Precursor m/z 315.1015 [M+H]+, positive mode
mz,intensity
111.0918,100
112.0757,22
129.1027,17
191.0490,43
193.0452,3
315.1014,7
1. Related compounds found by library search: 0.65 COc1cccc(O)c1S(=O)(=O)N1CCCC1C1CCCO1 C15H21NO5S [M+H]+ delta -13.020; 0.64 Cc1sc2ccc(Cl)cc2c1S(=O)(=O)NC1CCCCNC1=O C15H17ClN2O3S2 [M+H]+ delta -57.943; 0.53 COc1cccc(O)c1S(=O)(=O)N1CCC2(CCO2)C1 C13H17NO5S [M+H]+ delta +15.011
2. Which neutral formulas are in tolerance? C21H14O3 (-0.2 ppm), C13H18N2O5S (+1.8 ppm), C12H21F2O3PS (+8.0 ppm); 62 CHNOPSFCl formulas within 10 ppm
3. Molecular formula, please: C13H18N2O5S
4. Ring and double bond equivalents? 6
5. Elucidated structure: O(C)c1cccc(O)c1S(=O)(=O)NCCN1CCCC1=O
6. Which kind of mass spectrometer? Bruker timsTOF Pro 2
7. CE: 20 eV
8. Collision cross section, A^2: 165.7
